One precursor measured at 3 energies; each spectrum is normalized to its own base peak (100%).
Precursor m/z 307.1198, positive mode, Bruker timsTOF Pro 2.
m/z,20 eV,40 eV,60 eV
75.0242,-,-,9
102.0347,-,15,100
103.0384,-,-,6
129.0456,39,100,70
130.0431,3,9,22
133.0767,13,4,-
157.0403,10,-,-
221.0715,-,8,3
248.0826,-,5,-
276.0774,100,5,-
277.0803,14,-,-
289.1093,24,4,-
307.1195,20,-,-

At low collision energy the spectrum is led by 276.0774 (C16H10N3O2+); at high energy, 102.0347 (C7H4N+) takes over.
Adduct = [M+H]+
Formula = C17H14N4O2
Smiles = CNC(=O)c1cccc(NC(=O)c2cnc3ccccc3n2)c1
